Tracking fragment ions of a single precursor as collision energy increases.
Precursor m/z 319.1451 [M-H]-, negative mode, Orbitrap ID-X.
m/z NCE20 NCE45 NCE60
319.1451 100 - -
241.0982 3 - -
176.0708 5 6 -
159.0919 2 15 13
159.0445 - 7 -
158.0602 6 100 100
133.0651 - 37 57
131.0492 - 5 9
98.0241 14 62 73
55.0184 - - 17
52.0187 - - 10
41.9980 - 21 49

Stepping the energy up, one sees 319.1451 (C20H19N2O2-) lose its lead to 158.0602 (C10H8NO-).
1. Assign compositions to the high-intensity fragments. 159.0919 C10H11N2-, 158.0602 C10H8NO-, 133.0651 C9H9O-, 98.0241 C4H4NO2-, 55.0184 C3H3O-, 41.9980 CNO-
2. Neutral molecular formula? C20H20N2O2
3. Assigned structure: O=C(CCC(=O)c1ccccc1)NCCc1c[nH]c2ccccc12
4. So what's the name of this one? N-[2-(1H-indol-3-yl)ethyl]-4-oxo-4-phenylbutanamide
